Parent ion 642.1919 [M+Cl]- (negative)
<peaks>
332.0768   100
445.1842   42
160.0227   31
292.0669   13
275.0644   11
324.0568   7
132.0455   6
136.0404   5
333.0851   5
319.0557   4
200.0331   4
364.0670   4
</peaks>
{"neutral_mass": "607.2229", "formula": "C32H32F3N5O2S", "name": "ALW-II-41-27", "smiles": "CCN1CCN(Cc2ccc(NC(=O)c3ccc(C)c(NC(=O)c4cncc(-c5cccs5)c4)c3)cc2C(F)(F)F)CC1", "instrument": "Orbitrap ID-X", "collision_energy": "NCE 60%"}
